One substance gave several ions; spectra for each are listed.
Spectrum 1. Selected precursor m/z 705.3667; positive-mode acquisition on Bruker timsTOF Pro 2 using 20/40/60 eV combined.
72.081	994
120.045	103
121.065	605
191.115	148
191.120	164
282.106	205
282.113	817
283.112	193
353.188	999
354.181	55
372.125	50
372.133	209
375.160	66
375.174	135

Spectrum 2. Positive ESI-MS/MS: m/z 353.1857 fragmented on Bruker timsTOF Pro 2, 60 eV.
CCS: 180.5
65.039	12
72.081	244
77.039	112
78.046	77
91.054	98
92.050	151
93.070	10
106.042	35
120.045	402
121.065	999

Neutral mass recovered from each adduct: 352.1797 from 705.3667 as [2M+H]+; 352.1784 from 353.1857 as [M+H]+.
{"formula": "C21H24N2O3", "fragments": "from the [M+H]+ precursor, 121.065 C8H9O+; 120.045 C7H6NO+; 92.050 C6H6N+; 77.039 C6H5+; 72.081 C4H10N+", "smiles": "COc1ccc(CCC(=O)Nc2ccccc2C(=O)N2CCCC2)cc1"}
